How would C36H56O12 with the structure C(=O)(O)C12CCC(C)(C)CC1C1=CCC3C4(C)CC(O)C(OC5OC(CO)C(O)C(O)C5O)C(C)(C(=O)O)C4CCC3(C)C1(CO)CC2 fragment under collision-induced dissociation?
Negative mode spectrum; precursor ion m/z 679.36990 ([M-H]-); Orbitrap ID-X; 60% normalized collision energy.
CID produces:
59.01329	999	C2H3O2-
71.01331	433	C3H3O2-
85.02897	96	C4H5O2-
89.02384	256	C3H5O3-
95.01318	41	C5H3O2-
101.02386	185	C4H5O3-
113.02389	148	C5H5O3-
425.30548	203	C28H41O3-
